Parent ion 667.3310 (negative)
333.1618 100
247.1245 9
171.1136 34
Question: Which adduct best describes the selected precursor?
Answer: [2M-H]-
Question: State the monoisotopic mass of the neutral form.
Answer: 334.1693
Question: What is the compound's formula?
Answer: C18H23FN2O3
Question: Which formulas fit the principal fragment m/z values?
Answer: 333.1618 C18H22FN2O3-, 171.1136 C8H15N2O2-
Question: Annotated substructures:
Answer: carboxylic acid, amide, tertiary amine, benzene ring, piperazine, aryl fluoride
Question: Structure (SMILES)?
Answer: c1(F)ccc2c(c1)CCC2C(=O)N1CCN(C(C)CC(=O)O)CC1
Question: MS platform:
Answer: Bruker timsTOF Pro 2
Question: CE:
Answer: 40 eV
Question: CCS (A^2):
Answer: 252.2
